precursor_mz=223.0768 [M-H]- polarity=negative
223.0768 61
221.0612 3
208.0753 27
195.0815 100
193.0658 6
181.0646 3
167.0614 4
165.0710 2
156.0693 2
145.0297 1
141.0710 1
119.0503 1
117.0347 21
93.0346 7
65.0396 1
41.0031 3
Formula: C15H12O2
Fragments: 195.0815 C14H11O-; 117.0347 C8H5O-; 93.0346 C6H5O-
Neutral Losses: CO (carbon monoxide) to 195.0815
Smiles: O=C(C=Cc1ccccc1)c1ccccc1O
Name: 2'-Hydroxychalcone
Reported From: Cryptocarya concinna
Instrument: Orbitrap ID-X, MSn scans merged into one pseudo-MS2
Collision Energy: stepped or merged NCE 20/40/45/60
